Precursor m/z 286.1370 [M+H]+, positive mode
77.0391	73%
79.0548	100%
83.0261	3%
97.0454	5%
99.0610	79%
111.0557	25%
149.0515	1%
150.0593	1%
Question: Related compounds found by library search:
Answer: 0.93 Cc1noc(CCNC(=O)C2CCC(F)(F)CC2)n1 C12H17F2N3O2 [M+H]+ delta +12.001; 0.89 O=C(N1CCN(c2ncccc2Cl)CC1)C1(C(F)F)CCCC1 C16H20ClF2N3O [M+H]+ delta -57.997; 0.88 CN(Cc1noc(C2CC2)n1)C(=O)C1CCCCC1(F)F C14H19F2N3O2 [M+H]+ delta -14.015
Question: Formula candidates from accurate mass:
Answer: C10H18F3N3O3 (-1.1 ppm), C13H17F2N3O2 (+2.9 ppm), C9H24N3O3PS (+7.5 ppm); 20 CHNOPSFCl formulas within 10 ppm
Question: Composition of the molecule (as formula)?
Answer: C13H17F2N3O2
Question: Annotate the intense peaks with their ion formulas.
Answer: 111.0557 C5H7N2O+; 99.0610 C6H8F+; 79.0548 C6H7+; 77.0391 C6H5+
Question: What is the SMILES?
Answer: Cc1noc(C2CN(C(=O)C3CCCC(F)(F)C3)C2)n1
Question: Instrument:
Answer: Bruker timsTOF Pro 2
Question: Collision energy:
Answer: 60 eV
